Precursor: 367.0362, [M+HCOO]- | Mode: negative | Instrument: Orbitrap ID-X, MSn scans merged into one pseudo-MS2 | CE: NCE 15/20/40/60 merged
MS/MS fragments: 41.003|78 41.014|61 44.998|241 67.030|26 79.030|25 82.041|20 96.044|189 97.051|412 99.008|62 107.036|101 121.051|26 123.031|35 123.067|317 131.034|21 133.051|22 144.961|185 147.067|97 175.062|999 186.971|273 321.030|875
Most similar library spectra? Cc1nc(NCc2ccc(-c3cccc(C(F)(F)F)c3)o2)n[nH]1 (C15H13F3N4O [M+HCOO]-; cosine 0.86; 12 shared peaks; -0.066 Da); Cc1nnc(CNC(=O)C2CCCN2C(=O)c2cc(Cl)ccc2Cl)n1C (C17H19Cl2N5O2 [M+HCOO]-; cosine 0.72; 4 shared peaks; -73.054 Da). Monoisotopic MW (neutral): 322.0388. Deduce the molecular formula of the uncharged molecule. C14H12Cl2N4O. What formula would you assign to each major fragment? 321.030 C14H11Cl2N4O-; 175.062 C8H7N4O-; 97.051 C3H5N4-. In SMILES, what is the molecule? Cc1nc(NCc2ccc(-c3cc(Cl)cc(Cl)c3)o2)n[nH]1.
